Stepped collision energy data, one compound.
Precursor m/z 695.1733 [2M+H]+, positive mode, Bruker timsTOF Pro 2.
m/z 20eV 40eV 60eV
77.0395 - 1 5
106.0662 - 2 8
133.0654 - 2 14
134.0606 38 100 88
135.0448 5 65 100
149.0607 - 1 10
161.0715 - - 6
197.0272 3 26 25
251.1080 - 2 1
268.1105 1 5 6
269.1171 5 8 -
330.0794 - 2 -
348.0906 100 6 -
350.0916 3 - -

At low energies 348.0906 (C17H18NO5S+) dominates the spectrum; 135.0448 (C8H7O2+) does so at high energies.
- Determine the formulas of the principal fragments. 348.0906 C17H18NO5S+, 197.0272 C9H9O3S+, 135.0448 C8H7O2+, 134.0606 C8H8NO+, 133.0654 C9H9O+
- Determine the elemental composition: C17H17NO5S
- 2D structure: c1(CNS(=O)(=O)c2ccc3c(c2)CCCO3)cccc(C(=O)O)c1
- Name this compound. 3-[(3,4-dihydro-2H-1-benzopyran-6-sulfonamido)methyl]benzoic acid
